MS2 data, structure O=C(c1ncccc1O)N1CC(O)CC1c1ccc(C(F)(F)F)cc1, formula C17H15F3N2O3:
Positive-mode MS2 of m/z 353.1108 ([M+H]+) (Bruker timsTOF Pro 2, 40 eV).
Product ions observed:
94.0289: 100.0 = C5H4NO+
108.0443: 4.4 = C6H6NO+
122.0240: 95.2 = C6H4NO2+
128.0628: 5.8
135.0554: 5.9 = C7H7N2O+
150.0432: 3.7
163.0506: 12.9 = C8H7N2O2+
176.0583: 2.1 = C9H8N2O2+
177.0515: 43.1 = C11H7F2+
181.0612: 17.4 = C8H9N2O3+
194.0776: 15.8 = C11H10F2N+
197.0583: 15.2 = C11H8F3+
214.0845: 57.7 = C11H11F3N+
317.0901: 4.7 = C17H12F3N2O+
